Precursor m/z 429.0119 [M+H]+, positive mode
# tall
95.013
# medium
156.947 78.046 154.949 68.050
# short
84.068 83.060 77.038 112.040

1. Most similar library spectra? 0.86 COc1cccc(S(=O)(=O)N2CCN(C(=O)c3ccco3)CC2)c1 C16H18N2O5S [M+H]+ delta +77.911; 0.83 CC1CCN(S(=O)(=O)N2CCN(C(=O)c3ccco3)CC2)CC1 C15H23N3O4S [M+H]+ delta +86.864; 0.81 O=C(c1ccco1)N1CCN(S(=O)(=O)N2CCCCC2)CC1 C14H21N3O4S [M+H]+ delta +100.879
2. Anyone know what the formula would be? C16H17BrN2O5S
3. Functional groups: amide, methoxy, sulfonamide, benzene ring, piperazine, furan, aryl bromide
4. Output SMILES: N1(S(=O)(=O)c2cc(Br)ccc2OC)CCN(C(=O)c2ccco2)CC1
5. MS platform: Bruker timsTOF Pro 2
6. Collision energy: 60 eV
7. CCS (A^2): 186.6
